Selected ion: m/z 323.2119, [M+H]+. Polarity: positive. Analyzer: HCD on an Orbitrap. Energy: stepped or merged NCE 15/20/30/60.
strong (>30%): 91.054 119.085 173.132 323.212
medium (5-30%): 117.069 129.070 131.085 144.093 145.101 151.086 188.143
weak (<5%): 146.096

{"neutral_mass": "322.2045", "precursor_ion": "C21H27N2O+", "fragments": "188.143 C13H18N+; 173.132 C13H17+; 119.085 C9H11+; 117.069 C9H9+; 91.054 C7H7+", "diagnostic_ions": "91.054 = benzyl/tropylium", "formula": "C21H26N2O", "groups": "amide; benzene ring", "smiles": "CCc1ccc(CC(C)(C)C=NNC(=O)Cc2ccccc2)cc1"}
